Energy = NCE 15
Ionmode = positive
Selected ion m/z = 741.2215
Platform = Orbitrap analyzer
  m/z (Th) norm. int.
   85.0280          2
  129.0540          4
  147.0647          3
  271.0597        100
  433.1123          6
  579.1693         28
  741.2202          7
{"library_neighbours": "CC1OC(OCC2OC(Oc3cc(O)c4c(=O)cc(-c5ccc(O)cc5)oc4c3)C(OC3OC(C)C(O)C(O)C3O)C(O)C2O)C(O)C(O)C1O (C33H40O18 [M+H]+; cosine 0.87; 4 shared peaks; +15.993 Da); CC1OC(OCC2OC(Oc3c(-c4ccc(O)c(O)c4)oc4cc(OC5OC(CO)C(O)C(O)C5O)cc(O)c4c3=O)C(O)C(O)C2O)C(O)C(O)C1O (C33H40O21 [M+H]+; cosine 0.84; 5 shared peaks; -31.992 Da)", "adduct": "[M+H]+", "formula": "C33H40O19", "fragments": "579.1693 C27H31O14+; 433.1123 C21H21O10+; 271.0597 C15H11O5+; 147.0647 C6H11O4+; 129.0540 C6H9O3+", "smiles": "c1cc(O)ccc1-c1cc(=O)c2c(O)cc(OC3OC(COC4OC(CO)C(O)C(O)C4O)C(O)C(O)C3OC3OC(C)C(O)C(O)C3O)cc2o1"}
